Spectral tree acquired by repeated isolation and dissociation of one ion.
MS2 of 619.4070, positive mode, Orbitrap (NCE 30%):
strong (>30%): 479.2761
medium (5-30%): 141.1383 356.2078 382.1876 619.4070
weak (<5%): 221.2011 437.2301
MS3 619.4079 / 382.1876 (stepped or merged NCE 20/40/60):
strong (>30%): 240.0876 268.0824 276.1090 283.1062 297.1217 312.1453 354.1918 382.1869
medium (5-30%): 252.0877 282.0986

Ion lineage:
C34H51N8O3+, minus C14H27N3 gives C20H24N5O3+
Question: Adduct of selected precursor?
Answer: [M+H]+
Question: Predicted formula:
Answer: C34H50N8O3
Question: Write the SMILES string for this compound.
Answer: CCC1C(=O)N(C)c2cnc(Nc3ccc(C(=O)NC4CCC(N5CCN(CC6CC6)CC5)CC4)cc3OC)nc2N1C(C)C
Question: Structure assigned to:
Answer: Volasertib
